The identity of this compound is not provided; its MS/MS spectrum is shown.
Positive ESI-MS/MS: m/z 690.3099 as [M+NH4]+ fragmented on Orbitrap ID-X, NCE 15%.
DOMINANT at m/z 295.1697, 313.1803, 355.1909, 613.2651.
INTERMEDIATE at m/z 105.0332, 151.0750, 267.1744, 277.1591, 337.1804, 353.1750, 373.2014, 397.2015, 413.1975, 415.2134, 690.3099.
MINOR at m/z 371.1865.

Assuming [M+NH4]+, what neutral mass results? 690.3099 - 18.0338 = 672.2761 Da.
The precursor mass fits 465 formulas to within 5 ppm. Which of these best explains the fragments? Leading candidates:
C34H41N8O3PS +0.1 ppm, 100%
C35H41ClN8O2S -0.1 ppm, 100%
C37H38F2N4O6 +0.2 ppm, 100%
C32H44N6O6S2 -0.4 ppm, 98%
C35H44O13 -3.1 ppm, 100%
Tied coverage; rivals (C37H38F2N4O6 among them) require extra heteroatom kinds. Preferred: C35H44O13, -3.1 ppm, RDBE 14.
Main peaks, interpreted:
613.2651 C33H41O11+, loss of C2H7NO2
415.2134 C24H31O6+, loss of C11H17NO7
413.1975 C24H29O6+, loss of C11H19NO7
397.2015 C24H29O5+, loss of C11H19NO8
151.0750 C9H11O2+, loss of C26H37NO11
Pretty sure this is CC(=O)OC12CC3C(=O)C(C)(C)CC3C(C)(C(OC(C)=O)C3(O)CC(C)C(OC(=O)c4ccccc4)C3C1OC(=O)CO)C2OC(C)=O - formula checks out as C35H44O13.
Origin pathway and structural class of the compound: Terpenoids > Diterpenoids > Segetane diterpenoids
Which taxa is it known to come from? Euphorbia paralias
